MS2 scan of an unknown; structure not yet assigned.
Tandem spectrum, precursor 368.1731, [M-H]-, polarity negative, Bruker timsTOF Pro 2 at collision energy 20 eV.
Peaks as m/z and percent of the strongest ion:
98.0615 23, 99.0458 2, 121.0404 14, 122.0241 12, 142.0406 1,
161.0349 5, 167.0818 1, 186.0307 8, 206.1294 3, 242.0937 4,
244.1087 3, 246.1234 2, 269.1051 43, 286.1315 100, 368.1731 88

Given [M-H]-, one obtains M = 368.1731 + 1.0073 = 369.1804 Da.
For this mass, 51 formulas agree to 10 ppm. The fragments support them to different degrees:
C19H23N5O3 +0.8 ppm, 100%
C14H24ClN9O +3.1 ppm, 99%
C13H24N9O2P +3.6 ppm, 100%
Coverage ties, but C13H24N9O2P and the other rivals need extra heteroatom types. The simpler C19H23N5O3 is right (+0.8 ppm; RDBE 11).
Explaining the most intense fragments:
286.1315 C14H16N5O2-, loss of C5H6O
161.0349 C8H5N2O2-, loss of C11H17N3O
122.0241 C6H4NO2-, loss of C13H18N4O
121.0404 C6H5N2O-, loss of C13H17N3O2
98.0615 C5H8NO-, loss of C14H14N4O2
Substructures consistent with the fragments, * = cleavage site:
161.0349 *C(=O)CNC(=O)c1cccnc1
121.0404 *NC(=O)c1cccnc1
Assigned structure O=C(NCC(=O)N1CCCCC1c1nnc(C2CCC2)o1)c1cccnc1; molecular formula C19H23N5O3.
Note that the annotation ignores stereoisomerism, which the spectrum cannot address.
